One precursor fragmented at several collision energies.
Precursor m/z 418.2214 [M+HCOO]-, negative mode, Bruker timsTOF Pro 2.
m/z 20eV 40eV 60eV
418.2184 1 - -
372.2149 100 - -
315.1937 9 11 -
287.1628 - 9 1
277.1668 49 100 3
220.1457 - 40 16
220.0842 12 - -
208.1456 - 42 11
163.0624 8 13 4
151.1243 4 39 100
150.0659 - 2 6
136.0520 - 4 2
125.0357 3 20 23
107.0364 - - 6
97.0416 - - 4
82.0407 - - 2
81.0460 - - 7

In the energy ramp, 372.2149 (C18H26N7O2-) starts as the base peak and 151.1243 (C9H15N2-) ends as it.
Elemental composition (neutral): C18H27N7O2
Connectivity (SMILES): CCC(CC)n1nc(C(=O)N2Cc3nnc(C)n3CC2C(=O)NC)cc1C
